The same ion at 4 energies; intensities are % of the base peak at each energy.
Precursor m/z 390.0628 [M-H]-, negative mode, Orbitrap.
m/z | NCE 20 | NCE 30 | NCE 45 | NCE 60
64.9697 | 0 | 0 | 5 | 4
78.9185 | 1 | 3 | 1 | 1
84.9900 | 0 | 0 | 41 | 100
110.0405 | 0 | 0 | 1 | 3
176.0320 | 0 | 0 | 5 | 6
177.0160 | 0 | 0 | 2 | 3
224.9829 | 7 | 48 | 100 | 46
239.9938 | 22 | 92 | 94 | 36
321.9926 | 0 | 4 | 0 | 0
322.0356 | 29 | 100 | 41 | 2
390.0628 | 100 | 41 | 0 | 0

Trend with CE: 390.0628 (C16H15F3NO5S-) dominant early, 84.9900 (CF3O-) dominant late.
fragments	322.0356 C15H10F2NO3S-; 84.9900 CF3O-
formula	C16H16F3NO5S
smiles	O=S(=O)(NCC(O)(c1ccco1)C1CC1)c1ccc(OC(F)(F)F)cc1
